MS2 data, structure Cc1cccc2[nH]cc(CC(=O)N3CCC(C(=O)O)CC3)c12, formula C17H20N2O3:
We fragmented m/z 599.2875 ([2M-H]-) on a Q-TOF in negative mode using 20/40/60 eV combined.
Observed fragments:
128.0718 322 / 170.0616 95 / 299.1399 1000 / 599.2864 34
